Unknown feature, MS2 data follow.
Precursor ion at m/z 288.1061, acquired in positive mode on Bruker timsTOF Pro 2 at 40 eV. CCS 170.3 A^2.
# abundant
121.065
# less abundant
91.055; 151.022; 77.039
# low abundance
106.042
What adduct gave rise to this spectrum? [M+H]+. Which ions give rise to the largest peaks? 151.022 C8H7OS+, 121.065 C8H9O+, 106.042 C7H6O+, 91.055 C7H7+, 77.039 C6H5+. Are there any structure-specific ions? 91.055 = benzyl/tropylium; 77.039 = phenyl. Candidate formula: C16H17NO2S. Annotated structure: COc1cccc(CNC(=O)c2cc3c(s2)CCC3)c1.
